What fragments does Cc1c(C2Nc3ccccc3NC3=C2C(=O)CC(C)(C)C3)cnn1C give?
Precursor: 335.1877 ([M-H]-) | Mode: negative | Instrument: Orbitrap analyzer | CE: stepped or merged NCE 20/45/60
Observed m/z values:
HIGH, >30% at m/z 335.1876 [C20H23N4O-], 131.0608 [C8H7N2-].
MID, 5-30% at m/z 317.1770 [C20H21N4-], 239.1184 [C15H15N2O-], 107.0608 [C6H7N2-].
LOW, <5% at m/z 315.1614, 221.1076 [C15H13N2-], 171.0919 [C11H11N2-], 145.0401, 130.0528 [C8H6N2-].
